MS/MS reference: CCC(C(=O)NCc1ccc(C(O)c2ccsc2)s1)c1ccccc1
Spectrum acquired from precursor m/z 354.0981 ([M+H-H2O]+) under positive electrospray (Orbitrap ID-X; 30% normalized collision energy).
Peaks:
79.0211 4
91.0541 61
110.9898 2
119.0855 100
174.0374 3
175.0453 4
190.9984 16
208.0250 88
354.0981 10
